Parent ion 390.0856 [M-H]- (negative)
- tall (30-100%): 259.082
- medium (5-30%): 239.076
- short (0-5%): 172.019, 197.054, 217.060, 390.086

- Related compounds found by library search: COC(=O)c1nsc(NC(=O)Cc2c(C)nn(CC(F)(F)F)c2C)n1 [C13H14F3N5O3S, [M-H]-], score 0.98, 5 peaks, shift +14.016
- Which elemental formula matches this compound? C14H16F3N5O3S
- Assign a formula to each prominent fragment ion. 217.060 C9H8F3N2O-, 172.019 C5H6N3O2S-
- Functional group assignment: ester; amide; pyrazole; trifluoromethyl
- Name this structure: ethyl 5-{2-[3,5-dimethyl-1-(2,2,2-trifluoroethyl)-1H-pyrazol-4-yl]acetamido}-1,3,4-thiadiazole-2-carboxylate
- 2D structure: CCOC(=O)c1nnc(NC(=O)Cc2c(C)nn(CC(F)(F)F)c2C)s1
- Instrument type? Bruker timsTOF Pro 2
- CE: 40 eV
- Collision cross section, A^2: 195.0
